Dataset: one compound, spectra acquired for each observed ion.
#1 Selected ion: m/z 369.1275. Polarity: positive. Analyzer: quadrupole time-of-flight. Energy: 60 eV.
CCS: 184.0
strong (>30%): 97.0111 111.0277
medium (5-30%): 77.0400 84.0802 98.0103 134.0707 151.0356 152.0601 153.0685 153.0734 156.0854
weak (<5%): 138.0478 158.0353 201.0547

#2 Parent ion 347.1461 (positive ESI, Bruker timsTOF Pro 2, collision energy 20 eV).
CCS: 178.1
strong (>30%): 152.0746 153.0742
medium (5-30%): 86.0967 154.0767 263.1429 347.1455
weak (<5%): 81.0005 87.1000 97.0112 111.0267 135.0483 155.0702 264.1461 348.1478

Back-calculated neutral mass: 346.1383 from 369.1275 as [M+Na]+; 346.1388 from 347.1461 as [M+H]+.
Formula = C15H26N2O3S2
Fragments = from the [M+H]+ precursor, 263.1429 C11H23N2O3S+; 153.0742 C9H13S+; 152.0746 C5H14NO2S+; 135.0483 C5H11O2S+; 86.0967 C5H12N+
Smiles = CC(CCS(C)(=O)=O)NC(=O)NC(c1cccs1)C(C)(C)C
